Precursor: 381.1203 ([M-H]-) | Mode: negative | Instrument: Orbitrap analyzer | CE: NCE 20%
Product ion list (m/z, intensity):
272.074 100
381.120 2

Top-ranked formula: C20H19FN4OS. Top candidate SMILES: c1(CSc2nnc(-c3c[nH]c4ccccc34)n2CCOC)ccccc1F.
